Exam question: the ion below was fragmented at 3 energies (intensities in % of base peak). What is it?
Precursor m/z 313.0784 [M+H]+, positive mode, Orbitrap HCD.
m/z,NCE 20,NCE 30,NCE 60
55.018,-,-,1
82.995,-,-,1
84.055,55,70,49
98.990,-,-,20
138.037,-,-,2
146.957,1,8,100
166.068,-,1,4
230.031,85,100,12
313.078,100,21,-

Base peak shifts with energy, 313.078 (C12H17N4O2S2+) first, then 146.957 (C4H3O2S2+) at the top of the ramp.
1. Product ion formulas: 230.031 C9H12NO2S2+; 146.957 C4H3O2S2+; 84.055 C3H6N3+
2. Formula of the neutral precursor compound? C12H16N4O2S2
3. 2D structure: Cn1cnnc1C1CCCCN1S(=O)(=O)c1cccs1
4. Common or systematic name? 2-(4-METHYL-4H-1,2,4-TRIAZOL-3-YL)-1-(THIOPHENE-2-SULFONYL)PIPERIDINE
